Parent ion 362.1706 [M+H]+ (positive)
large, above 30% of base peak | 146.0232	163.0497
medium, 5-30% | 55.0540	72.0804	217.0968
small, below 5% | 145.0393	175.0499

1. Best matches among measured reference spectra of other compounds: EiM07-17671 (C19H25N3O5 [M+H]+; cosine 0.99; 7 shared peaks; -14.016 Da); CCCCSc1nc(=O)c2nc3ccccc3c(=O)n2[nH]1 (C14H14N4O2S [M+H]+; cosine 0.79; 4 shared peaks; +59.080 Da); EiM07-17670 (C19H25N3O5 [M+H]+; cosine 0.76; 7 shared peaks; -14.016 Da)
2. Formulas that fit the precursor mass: C14H27F3NO4P (+1.0 ppm), C18H23N3O5 (-1.2 ppm), C18H29ClFNOS (-2.5 ppm), C13H26F3N3O3S (-3.8 ppm); 31 CHNOPSFCl formulas within 5 ppm
3. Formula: C18H23N3O5
4. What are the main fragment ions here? 217.0968 C12H13N2O2+, 163.0497 C8H7N2O2+, 146.0232 C8H4NO2+, 72.0804 C4H10N+, 55.0540 C4H7+
5. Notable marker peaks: 72.0804 = valine immonium
6. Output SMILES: CC(C)C(NC(=O)C(C(C)C)n1c(=O)[nH]c2ccccc2c1=O)C(=O)O
7. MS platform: Orbitrap ID-X
8. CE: NCE 60
